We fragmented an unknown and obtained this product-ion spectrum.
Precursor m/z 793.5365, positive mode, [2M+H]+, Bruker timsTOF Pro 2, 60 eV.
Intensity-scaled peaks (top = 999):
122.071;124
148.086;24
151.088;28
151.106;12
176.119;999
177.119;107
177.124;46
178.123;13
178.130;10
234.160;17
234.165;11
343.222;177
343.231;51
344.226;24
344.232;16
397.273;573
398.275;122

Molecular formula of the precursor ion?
C44H65N12O2+
What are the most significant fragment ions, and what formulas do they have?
397.273 C22H33N6O+; 343.222 C18H27N6O+; 176.119 C10H14N3+; 122.071 C6H8N3+
Which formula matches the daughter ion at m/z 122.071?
C6H8N3+
Give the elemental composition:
C22H32N6O
How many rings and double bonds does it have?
10
What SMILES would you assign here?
Cc1ccc(N2CCC(N(CC3CC3)C(=O)c3cc(C)n(C(C)C)n3)CC2)nn1
